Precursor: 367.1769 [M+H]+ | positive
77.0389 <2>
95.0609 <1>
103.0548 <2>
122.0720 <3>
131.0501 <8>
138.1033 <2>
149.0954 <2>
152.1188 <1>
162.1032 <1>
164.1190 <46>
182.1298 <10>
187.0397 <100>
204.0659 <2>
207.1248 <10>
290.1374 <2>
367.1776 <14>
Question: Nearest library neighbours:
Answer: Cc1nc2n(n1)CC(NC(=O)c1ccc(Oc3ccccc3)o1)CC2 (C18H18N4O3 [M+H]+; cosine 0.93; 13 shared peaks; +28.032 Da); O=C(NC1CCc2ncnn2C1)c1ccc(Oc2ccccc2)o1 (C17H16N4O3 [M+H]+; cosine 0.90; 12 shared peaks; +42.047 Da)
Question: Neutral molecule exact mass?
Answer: 366.1692
Question: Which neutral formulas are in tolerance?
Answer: C20H22N4O3 (+1.2 ppm), C12H26N6O5S (+3.0 ppm), C17H29ClF2N2S (-3.2 ppm), C19H27ClN2O3 (-3.8 ppm), C13H27FN6OS2 (+6.7 ppm); 67 CHNOPSFCl formulas within 10 ppm
Question: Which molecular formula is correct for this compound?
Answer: C20H22N4O3
Question: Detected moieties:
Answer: amide, benzene ring, furan
Question: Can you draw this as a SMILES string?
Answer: CC(C)c1nc2n(n1)CC(NC(=O)c1ccc(Oc3ccccc3)o1)CC2
Question: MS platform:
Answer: Bruker timsTOF Pro 2
Question: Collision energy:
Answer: 40 eV
Question: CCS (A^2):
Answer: 198.0
